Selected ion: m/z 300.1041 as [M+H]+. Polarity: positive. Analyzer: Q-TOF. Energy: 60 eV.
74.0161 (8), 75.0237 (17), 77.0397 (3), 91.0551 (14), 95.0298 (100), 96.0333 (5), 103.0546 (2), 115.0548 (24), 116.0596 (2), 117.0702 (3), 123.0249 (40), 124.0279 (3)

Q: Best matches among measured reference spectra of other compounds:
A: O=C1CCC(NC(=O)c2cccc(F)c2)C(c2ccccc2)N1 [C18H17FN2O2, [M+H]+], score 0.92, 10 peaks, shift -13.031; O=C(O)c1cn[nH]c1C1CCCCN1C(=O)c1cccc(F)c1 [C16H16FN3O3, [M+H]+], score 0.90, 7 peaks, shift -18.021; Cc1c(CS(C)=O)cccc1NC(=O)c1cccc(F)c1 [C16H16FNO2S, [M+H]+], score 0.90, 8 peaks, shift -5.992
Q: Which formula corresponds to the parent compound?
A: C17H14FNO3
Q: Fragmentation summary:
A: 123.0249 C7H4FO+; 95.0298 C6H4F+
Q: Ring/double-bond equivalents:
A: 11
Q: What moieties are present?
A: carboxylic acid; amide; benzene ring; aryl fluoride
Q: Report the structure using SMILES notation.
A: O=C(O)c1cccc2c1CCN(C(=O)c1ccc(F)cc1)C2
Q: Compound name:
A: 2-(4-fluorobenzoyl)-1,2,3,4-tetrahydroisoquinoline-5-carboxylic acid
